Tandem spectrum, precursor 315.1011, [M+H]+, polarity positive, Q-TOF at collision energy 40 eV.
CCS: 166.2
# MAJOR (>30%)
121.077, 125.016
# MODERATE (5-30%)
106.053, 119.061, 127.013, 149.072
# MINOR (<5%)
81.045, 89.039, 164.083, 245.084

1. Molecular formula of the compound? C16H15ClN4O
2. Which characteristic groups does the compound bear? benzene ring, imidazole, aryl chloride
3. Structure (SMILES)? Clc1ccccc1Cc1noc(C2CCn3ccnc3C2)n1
